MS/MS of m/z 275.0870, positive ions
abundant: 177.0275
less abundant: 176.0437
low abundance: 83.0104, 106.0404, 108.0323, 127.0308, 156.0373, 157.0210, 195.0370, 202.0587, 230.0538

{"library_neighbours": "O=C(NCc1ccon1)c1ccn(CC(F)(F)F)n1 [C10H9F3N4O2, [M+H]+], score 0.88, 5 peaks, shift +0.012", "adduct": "[M+H]+", "candidate_formulas": "C9H9F3N6O (+2.7 ppm), C8H14ClF3N4O (-4.0 ppm), C8H20Cl2N4S (+4.2 ppm), C7H14N8S2 (+5.3 ppm), C12H16FO4P (+9.9 ppm); 42 CHNOPSFCl formulas within 10 ppm", "formula": "C9H9F3N6O", "fragments": "177.0275 C6H4F3N2O+, 176.0437 C6H5F3N3+, 157.0210 C6H3F2N2O+", "name": "N-[(1H-1,2,3-triazol-4-yl)methyl]-1-(2,2,2-trifluoroethyl)-1H-pyrazole-3-carboxamide", "smiles": "O=C(NCc1c[nH]nn1)c1ccn(CC(F)(F)F)n1", "instrument": "Bruker timsTOF Pro 2", "collision_energy": "40 eV", "ccs": "160.5"}
